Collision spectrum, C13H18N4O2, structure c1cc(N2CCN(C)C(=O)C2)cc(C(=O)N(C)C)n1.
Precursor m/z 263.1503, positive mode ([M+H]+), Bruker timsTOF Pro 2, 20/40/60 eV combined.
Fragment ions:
peakList = [(113.0718, 0.09, "C5H9N2O+"), (136.0885, 0.03, "C7H10N3+"), (160.0879, 0.06, "C9H10N3+"), (162.1036, 0.17, "C9H12N3+"), (173.0958, 0.03), (190.0986, 0.51, "C10H12N3O+"), (208.1094, 0.13, "C10H14N3O2+"), (263.1510, 1.00, "C13H19N4O2+")]
